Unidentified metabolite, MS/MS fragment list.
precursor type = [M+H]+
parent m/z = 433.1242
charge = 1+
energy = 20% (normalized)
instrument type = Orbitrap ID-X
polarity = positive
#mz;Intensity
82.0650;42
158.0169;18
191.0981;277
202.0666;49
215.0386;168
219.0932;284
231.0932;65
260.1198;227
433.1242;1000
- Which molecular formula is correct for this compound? C21H19ClF2N4O2
- Elucidated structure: O=C(CN1CCC2(CC1)N=C(c1cccc(F)c1)C(=O)N2)Nc1ccc(F)c(Cl)c1
